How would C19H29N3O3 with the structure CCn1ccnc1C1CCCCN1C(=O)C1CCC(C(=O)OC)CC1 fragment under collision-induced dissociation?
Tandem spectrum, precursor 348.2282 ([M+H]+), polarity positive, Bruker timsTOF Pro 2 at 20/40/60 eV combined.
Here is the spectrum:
30-100%: 97.0764 [C5H9N2+] 348.2290 [C19H30N3O3+]
5-30%: 81.0706 [C6H9+] 84.0814 [C5H10N+] 135.0921 [C8H11N2+] 163.1235 [C10H15N2+] 180.1500 [C10H18N3+]
0-5%: 111.0920 [C6H11N2+]
CCS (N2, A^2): 189.8
